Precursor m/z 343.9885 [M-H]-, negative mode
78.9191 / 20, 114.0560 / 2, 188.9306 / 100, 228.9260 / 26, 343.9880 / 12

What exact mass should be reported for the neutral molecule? 344.9960
So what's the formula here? C11H12BrN3O5
Identify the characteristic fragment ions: 78.9191 = bromide
Annotated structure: C1CCC(C(=O)O)N1C(=O)Cn1cc(Br)c(=O)[nH]c1=O
Which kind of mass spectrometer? Bruker timsTOF Pro 2
Collision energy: stepped 20/40/60 eV
Collision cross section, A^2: 167.3
